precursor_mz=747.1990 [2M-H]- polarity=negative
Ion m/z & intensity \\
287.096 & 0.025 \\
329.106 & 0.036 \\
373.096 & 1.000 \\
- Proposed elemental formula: C19H19ClN2O4
- Proposed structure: O=C(NC1(C(=O)O)CCCC1)c1ccc(=O)n(Cc2ccccc2Cl)c1
- Which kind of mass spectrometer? Bruker timsTOF Pro 2
- Collision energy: 20/40/60 eV combined
- Collision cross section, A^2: 254.3
